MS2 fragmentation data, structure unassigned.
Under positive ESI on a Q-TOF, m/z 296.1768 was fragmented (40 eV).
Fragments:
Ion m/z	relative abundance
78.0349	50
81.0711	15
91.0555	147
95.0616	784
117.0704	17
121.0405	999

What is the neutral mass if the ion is [M+H]+? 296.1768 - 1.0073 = 295.1695 Da.
Only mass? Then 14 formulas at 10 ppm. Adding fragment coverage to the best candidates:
C15H22FN3O2 -0.3 ppm, 100%
C16H26NO2P -2.0 ppm, 100%
C18H21N3O +3.6 ppm, 100%
C12H23F2N3O3 -4.1 ppm, 99%
C15H25N3OS -7.8 ppm, 100%
Fragment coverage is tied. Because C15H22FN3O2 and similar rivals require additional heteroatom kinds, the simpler C18H21N3O is chosen (+3.6 ppm; RDBE 10).
The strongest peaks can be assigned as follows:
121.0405 C6H5N2O+, loss of C12H17N
95.0616 C5H7N2+, loss of C13H15NO
91.0555 C7H7+, loss of C11H15N3O; benzyl/tropylium
78.0349 C5H4N+, loss of C13H18N2O
We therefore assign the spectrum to c1(C(NC(=O)Nc2cccnc2)C2CCCC2)ccccc1, a compound of formula C18H21N3O.
